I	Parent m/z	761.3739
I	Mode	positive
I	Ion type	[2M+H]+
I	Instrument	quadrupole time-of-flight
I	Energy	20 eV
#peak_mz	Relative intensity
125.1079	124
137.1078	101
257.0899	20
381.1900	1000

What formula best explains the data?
C19H23F3N4O
The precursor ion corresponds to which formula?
C38H47F6N8O2+
Major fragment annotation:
381.1900 C19H24F3N4O+; 137.1078 C8H13N2+; 125.1079 C7H13N2+
Which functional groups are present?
lactam; secondary amine; benzene ring; pyrazole; trifluoromethyl
SMILES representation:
CC(C)(C)n1cc(CNC2CCN(c3ccccc3C(F)(F)F)C2=O)cn1
